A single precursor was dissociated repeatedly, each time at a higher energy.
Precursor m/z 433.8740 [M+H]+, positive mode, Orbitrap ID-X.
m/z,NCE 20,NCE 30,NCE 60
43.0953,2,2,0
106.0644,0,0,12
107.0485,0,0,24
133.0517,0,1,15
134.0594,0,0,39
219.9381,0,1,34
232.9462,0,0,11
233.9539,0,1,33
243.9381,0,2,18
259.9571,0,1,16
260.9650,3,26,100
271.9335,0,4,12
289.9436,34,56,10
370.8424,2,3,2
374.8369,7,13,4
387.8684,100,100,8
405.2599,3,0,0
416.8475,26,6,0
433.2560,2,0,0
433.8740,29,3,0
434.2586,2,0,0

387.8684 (C8H8I2NO+) dominates at low energy and 260.9650 (C8H8INO+) at high energy.
FRAGMENTS: 416.8475 C9H7I2O3+; 387.8684 C8H8I2NO+; 289.9436 C9H7IO3+; 271.9335 C9H5IO2+; 260.9650 C8H8INO+; 259.9571 C8H7INO+; 243.9381 C8H5IO+; 233.9539 C7H7IO+
FORMULA: C9H9I2NO3
SMILES: NC(Cc1cc(I)c(O)c(I)c1)C(=O)O
NAME: 3,5-Diiodo-L-tyrosine
MAIN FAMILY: Hominidae
